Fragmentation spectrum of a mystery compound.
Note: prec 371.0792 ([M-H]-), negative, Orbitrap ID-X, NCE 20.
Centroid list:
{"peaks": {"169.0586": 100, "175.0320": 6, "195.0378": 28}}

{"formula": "C15H15F3N4O2S", "smiles": "CC(NC(=O)Nc1csnc1-c1ccccc1)C(=O)NCC(F)(F)F"}
